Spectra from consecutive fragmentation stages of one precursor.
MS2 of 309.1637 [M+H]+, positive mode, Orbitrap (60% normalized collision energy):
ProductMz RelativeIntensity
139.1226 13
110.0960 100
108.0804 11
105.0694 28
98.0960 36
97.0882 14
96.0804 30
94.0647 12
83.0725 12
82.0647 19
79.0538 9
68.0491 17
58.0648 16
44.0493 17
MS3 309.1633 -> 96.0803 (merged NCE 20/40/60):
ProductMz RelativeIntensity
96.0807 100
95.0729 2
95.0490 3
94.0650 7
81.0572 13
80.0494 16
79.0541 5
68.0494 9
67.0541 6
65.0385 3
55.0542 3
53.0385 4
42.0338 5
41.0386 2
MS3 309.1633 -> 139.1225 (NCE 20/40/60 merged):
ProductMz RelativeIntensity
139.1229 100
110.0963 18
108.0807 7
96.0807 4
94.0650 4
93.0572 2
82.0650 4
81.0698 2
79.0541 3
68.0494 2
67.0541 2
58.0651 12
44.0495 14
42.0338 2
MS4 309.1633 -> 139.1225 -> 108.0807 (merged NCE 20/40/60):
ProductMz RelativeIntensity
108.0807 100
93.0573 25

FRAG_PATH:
C16H25N2O2S+ -(C10H15NO2S)-> C6H10N+
C16H25N2O2S+ -(C8H10O2S)-> C8H15N2+ -(CH5N)-> C7H10N+
Q: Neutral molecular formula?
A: C16H24N2O2S
Q: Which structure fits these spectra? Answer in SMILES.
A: Cc1ccc(S(=O)(=O)N2CC3CCN(C)CC3C2)c(C)c1
